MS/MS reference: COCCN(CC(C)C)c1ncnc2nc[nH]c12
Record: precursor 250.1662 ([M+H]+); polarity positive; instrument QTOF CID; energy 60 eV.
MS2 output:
92.0246:33 94.0404:41 108.0560:24 118.0405:29 119.0356:100 121.0514:25 135.0670:53 162.0780:31
